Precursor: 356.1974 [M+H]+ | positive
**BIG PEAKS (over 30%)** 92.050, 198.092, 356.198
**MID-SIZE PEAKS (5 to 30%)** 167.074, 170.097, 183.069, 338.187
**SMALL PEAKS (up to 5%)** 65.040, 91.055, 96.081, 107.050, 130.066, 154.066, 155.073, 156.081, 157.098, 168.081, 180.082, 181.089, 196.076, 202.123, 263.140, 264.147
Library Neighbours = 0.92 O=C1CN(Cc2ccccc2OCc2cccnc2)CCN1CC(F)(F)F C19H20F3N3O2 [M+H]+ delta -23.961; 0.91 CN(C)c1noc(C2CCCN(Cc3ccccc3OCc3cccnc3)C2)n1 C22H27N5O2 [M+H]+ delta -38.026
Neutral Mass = 355.1896
Formula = C20H25N3O3
Smiles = c1cncc(COc2ccccc2CN2CCCC(O)(CC(N)=O)C2)c1
Instrument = Bruker timsTOF Pro 2
Collision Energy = 20/40/60 eV combined
Ccs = 179.7
